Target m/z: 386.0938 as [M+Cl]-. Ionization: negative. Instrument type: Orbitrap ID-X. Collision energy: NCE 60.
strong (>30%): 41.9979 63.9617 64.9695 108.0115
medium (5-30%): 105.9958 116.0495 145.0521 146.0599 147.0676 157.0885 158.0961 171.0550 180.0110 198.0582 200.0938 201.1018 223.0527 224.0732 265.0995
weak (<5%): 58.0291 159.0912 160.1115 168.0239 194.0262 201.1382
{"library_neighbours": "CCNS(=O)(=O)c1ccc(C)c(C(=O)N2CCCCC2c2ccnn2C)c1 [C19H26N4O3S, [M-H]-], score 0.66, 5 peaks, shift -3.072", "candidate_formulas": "C12H25F3NO3PS (-0.2 ppm), C11H19ClF5N5 (-1.5 ppm), C16H21N3O4S (-2.5 ppm), C8H23ClFN7O3S (-3.3 ppm); 39 CHNOPSFCl formulas within 5 ppm", "formula": "C16H21N3O4S", "fragments": "108.0115 C2H6NO2S-, 64.9695 HO2S-, 41.9979 CNO-", "smiles": "CCNS(=O)(=O)c1cc(-c2c(CC)noc2NC(C)=O)ccc1C", "name": "N-{3-ETHYL-4-[3-(ETHYLSULFAMOYL)-4-METHYLPHENYL]-1,2-OXAZOL-5-YL}ACETAMIDE"}
